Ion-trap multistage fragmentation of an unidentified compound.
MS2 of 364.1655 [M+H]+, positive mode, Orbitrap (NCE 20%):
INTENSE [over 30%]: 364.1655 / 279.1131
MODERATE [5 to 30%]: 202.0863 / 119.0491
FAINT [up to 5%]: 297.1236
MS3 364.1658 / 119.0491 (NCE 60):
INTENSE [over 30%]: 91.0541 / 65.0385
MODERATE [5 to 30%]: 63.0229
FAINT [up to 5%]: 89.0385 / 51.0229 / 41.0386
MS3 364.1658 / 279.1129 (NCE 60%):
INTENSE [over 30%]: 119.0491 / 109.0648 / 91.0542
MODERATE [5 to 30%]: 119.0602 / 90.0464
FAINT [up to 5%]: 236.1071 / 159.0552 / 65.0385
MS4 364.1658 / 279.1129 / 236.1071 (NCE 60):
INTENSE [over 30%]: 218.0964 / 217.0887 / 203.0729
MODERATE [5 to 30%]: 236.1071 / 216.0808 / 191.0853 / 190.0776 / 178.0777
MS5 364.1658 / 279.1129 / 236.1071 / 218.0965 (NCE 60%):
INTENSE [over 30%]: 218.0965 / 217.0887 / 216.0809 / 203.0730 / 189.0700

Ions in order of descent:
C21H22N3O3+, minus C13H15N3O2 gives C8H7O+
C21H22N3O3+, minus C4H7NO gives C17H15N2O2+, minus CHNO gives C16H14NO+, minus H2O gives C16H12N+
formula: C21H21N3O3
smiles: O=C(Nc1ccc2c(c1)C(=O)NCC2)c1ccc(CN2CCCC2=O)cc1
